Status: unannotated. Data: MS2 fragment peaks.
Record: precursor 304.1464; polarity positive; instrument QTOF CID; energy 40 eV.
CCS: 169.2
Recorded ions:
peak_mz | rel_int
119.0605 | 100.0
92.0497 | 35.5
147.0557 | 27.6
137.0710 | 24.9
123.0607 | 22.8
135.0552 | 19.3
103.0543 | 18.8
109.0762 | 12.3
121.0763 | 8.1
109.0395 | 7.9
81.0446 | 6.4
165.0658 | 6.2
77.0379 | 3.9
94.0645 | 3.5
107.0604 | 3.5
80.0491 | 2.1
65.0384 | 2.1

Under [M+H]+, neutral M equals 304.1464 - 1.0073 = 303.1391 Da.
27 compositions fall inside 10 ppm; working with C16H18FN3O2 (+2.7 ppm; RDBE 9).
The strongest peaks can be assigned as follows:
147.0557 C8H7N2O+, loss of C8H12FNO
137.0710 C7H9N2O+, loss of C9H10FNO
135.0552 C7H7N2O+, loss of C9H12FNO
123.0607 C8H8F+, loss of C8H11N3O2
121.0763 C7H9N2+, loss of C9H10FNO2
119.0605 C7H7N2+, loss of C9H12FNO2
109.0762 C6H9N2+, loss of C10H10FNO2
103.0543 C8H7+, loss of C8H12FN3O2
92.0497 C6H6N+, loss of C10H13FN2O2
Everything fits N-[2-(3-fluorophenyl)ethyl]-3-(oxolan-3-yl)-1H-pyrazole-4-carboxamide, C16H18FN3O2, SMILES O=C(NCCc1cccc(F)c1)c1c[nH]nc1C1CCOC1.
